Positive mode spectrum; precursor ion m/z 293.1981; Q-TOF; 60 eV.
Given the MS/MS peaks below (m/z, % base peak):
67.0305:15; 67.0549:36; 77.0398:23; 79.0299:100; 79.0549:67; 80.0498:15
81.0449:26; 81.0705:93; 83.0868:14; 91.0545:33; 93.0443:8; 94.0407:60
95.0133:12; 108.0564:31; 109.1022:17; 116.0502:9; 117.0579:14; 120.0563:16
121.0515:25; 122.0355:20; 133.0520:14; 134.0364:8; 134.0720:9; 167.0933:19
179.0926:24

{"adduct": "[M+H]+", "formula": "C15H24N4O2", "smiles": "CCNC(=O)c1ccc(NCC2CCOC2C(C)C)nn1", "name": "N-ethyl-6-({[(2R,3R)-2-(propan-2-yl)oxolan-3-yl]methyl}amino)pyridazine-3-carboxamide"}
